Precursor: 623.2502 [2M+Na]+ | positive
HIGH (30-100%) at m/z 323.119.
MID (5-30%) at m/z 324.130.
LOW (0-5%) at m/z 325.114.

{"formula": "C17H20N2OS", "precursor_ion": "C34H40N4NaO2S2+", "instrument": "Bruker timsTOF Pro 2", "collision_energy": "60 eV", "ccs": "258.7"}
